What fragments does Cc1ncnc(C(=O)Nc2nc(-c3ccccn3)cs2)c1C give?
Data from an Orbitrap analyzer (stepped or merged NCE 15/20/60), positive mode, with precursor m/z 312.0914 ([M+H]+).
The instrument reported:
(53.038, 0.03)
(66.033, 0.31)
(80.049, 0.07) (C5H6N+)
(107.060, 0.14) (C6H7N2+)
(109.076, 0.06) (C6H9N2+)
(136.021, 0.05)
(204.023, 0.44) (C9H6N3OS+)
(312.091, 1.00) (C15H14N5OS+)
